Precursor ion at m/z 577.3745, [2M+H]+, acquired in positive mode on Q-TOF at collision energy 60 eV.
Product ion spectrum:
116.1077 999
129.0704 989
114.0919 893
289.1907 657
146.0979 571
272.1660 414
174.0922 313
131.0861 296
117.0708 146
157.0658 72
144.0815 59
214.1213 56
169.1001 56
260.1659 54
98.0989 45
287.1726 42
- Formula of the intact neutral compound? C17H24N2O2
- Which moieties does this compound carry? amide; secondary amine; benzene ring; morpholine
- Which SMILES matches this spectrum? CC1CN(C(=O)Cc2cccc3c2CCNC3)C(C)CO1
